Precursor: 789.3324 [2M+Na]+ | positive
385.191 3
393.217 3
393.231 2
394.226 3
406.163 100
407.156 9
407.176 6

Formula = C22H25NO5
Instrument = Bruker timsTOF Pro 2
Collision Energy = 20 eV
Ccs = 282.8
